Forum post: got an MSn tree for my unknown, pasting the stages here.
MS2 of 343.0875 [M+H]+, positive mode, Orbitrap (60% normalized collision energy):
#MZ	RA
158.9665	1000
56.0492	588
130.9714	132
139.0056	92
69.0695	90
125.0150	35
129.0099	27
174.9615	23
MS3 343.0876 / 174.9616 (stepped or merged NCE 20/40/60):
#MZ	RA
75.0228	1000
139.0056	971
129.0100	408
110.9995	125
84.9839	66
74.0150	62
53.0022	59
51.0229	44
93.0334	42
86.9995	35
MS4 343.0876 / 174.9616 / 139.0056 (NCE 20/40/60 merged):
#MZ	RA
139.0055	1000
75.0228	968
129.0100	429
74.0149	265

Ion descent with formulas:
C15H20ClN2O3S+, minus C9H16N2O gives C6H4ClO2S+
Question: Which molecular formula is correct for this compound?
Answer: C15H19ClN2O3S
Question: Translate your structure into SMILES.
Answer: S(=O)(=O)(c1ccc(Cl)cc1)C1CN(C(=O)NC2CCCC2)C1
